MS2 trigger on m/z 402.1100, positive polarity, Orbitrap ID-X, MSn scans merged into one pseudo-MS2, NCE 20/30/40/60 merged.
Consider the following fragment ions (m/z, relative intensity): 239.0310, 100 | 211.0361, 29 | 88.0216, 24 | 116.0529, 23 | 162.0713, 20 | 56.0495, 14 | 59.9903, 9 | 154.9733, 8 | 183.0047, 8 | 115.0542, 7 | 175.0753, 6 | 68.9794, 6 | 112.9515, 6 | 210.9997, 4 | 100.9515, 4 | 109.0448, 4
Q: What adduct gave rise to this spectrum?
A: [M+H-H2O]+
Q: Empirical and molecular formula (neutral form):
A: C20H22FN3O2S2
Q: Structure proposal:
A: CCN(CC)c1nc2sc(C(=O)N3CCC(O)(c4ccc(F)cc4)C3)cc2s1
